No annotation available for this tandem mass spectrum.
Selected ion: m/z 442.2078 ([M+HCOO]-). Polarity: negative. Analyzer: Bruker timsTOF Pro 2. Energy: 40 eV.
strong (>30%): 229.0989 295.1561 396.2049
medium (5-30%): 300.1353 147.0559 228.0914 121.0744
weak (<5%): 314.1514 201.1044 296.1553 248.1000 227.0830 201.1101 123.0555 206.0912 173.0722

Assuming [M+HCOO]-, subtracting the adduct gives 442.2078 - 44.9982 = 397.2096 Da for the neutral.
Formula: C21H27N5O3, -4.5 ppm, RDBE 11 (one of 53 candidates at 10 ppm).
Annotated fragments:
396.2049 C21H26N5O3-, loss of formic acid from the adduct (CH2O2)
314.1514 C17H20N3O3-, loss of C5H8N2O2
300.1353 C16H18N3O3-, loss of C6H10N2O2
295.1561 C17H19N4O-, loss of C5H9NO4
229.0989 C13H13N2O2-, loss of C9H15N3O3
201.1044 C12H13N2O-, loss of C10H15N3O4
147.0559 C8H7N2O-, loss of C14H21N3O4
Here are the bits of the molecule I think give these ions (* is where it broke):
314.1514 *C1C(C(=O)NCC2(c3ccccn3)CC2)CC(=O)N1CCOC
300.1353 *OCCN1C(=O)CC(C(=O)NCC2(c3ccccn3)CC2)C1*
295.1561 *CC(C(=O)NCC1(c2ccccn2)CC1)C(*)c1nccn1C
229.0989 *C(=O)CC(*)C(=O)NCC1(c2ccccn2)CC1
Spectrum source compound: COCCN1C(=O)CC(C(=O)NCC2(c3ccccn3)CC2)C1c1nccn1C, C21H27N5O3.
